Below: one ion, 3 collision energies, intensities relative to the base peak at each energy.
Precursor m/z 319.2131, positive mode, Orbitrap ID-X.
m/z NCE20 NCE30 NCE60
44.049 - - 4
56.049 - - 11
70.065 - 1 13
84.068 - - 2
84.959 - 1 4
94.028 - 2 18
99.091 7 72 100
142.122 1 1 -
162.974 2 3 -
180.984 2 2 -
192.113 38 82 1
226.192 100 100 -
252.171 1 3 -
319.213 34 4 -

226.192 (C12H24N3O+) rules the low-energy spectrum, and 99.091 (C5H11N2+) rules the high-energy one.
- Precursor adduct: [M+H]+
- Assign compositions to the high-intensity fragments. 226.192 C12H24N3O+, 192.113 C10H14N3O+, 99.091 C5H11N2+, 94.028 C5H4NO+, 70.065 C4H8N+, 56.049 C3H6N+
- Molecular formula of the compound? C17H26N4O2
- Annotated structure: CC1CCCCN1C(=O)CN1CCN(C(=O)c2ccc[nH]2)CC1
